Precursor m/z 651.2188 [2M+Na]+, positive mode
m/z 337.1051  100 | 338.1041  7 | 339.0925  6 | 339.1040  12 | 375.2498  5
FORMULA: C13H19ClN4O3
RDBE: 6
INSTRUMENT: Bruker timsTOF Pro 2
COLLISION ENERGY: 20/40/60 eV combined
CCS: 243.0
